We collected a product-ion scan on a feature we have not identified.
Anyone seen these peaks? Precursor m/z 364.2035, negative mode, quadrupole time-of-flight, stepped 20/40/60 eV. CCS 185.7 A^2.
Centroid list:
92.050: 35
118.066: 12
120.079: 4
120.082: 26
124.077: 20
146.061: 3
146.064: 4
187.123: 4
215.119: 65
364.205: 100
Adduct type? [M-H]-. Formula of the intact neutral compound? C22H27N3O2. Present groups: amide, tertiary amine, benzene ring, piperidine. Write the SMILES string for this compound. CCN(C(=O)CN1CCCC(C(=O)Nc2ccccc2)C1)c1ccccc1.
